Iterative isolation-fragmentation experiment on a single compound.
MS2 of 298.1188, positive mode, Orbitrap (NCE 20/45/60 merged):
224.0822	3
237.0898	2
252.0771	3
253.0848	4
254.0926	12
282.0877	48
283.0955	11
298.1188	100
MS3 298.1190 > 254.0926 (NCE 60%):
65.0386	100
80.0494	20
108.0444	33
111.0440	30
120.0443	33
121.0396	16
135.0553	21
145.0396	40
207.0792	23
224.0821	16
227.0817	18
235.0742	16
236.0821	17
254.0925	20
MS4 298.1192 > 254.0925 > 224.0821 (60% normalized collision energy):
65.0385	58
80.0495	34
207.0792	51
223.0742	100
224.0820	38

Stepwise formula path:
C16H16N3O3+ -(C2H4O)-> C14H12N3O2+ -(CH2O)-> C13H10N3O+
Fragmented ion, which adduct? [M+H]+. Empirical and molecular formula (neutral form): C16H15N3O3. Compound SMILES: c12cc(OC)c(OC)cc1ncnc2Nc1ccc(O)cc1. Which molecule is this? JANEX-1.
